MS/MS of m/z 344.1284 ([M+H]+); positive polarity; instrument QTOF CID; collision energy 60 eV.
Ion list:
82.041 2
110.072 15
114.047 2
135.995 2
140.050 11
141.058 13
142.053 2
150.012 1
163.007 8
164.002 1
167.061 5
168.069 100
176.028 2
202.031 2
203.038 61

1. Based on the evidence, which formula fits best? C17H18ClN5O
2. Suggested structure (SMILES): COC1CC(c2nnc3n2CCC3)N(c2ccc(C#N)c(Cl)c2)C1
